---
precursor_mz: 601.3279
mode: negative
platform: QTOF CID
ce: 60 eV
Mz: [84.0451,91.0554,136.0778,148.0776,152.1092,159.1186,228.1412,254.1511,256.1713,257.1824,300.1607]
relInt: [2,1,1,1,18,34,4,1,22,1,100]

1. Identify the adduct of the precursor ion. [2M-H]-
2. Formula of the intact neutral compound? C18H23NO3
3. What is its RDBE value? 8
4. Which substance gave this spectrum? 3-(1-cyclopropanecarbonylpiperidin-4-yl)-3-phenylpropanoic acid
5. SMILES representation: O=C(O)CC(c1ccccc1)C1CCN(C(=O)C2CC2)CC1
